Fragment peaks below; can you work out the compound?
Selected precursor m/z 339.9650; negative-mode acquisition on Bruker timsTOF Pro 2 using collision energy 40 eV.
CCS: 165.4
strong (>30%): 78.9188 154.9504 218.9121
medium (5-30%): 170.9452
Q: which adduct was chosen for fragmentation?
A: [M-H]-
Q: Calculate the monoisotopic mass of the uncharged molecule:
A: 340.9721
Q: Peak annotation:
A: 218.9121 C6H4BrO2S-, 154.9504 C6H4Br-, 78.9188 Br-
Q: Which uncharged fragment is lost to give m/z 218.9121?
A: C7H7NO
Q: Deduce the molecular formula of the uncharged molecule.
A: C13H12BrNO3S
Q: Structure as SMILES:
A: c1cc(Br)ccc1S(=O)(=O)Nc1cc(C)ccc1O
